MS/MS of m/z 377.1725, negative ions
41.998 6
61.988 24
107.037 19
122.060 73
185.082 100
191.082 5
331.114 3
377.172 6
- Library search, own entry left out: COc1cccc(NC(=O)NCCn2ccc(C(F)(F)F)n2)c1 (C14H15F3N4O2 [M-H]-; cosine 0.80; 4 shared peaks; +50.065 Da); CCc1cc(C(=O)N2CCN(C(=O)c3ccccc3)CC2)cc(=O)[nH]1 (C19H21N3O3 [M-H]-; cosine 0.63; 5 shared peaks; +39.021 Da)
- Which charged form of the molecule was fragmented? [M-H]-
- What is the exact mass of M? 378.1804
- Which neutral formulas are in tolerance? C20H22N6O2 (-1.7 ppm), C15H30F3O5P (+3.9 ppm), C12H29ClF2N6OS (+4.7 ppm), C17H23FN6O3 (-4.7 ppm), C17H28F6S (-4.8 ppm); 44 CHNOPSFCl formulas within 5 ppm
- Which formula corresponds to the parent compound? C20H22N6O2
- Assign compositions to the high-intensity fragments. 41.998 CNO-
- Hallmark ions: 41.998 = cyanate
- double_bond_equivalents: 13
- Structure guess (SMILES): COc1ccccc1NC(=O)NCCn1nc(-c2cnccn2)cc1C1CC1
- Which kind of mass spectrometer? Orbitrap ID-X
- CE: NCE 20
